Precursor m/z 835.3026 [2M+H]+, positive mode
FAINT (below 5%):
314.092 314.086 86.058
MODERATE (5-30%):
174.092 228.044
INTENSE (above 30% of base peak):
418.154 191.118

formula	C19H23N5O4S
groups	lactam; sulfonamide; urea; benzene ring; pyridine
smiles	CN(C)S(=O)(=O)c1ccc(NC(=O)N2CCNC(=O)CC2c2ccccc2)nc1
instrument	Bruker timsTOF Pro 2
collision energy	40 eV
ccs	276.9
